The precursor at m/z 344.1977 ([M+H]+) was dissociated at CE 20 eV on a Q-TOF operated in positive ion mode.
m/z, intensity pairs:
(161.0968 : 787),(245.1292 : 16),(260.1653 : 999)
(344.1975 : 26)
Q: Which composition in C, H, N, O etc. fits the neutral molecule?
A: C19H25N3O3
Q: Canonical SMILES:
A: COC1CC(c2nnc(C)o2)N(Cc2cccc3c2OC(C)(C)C3)C1
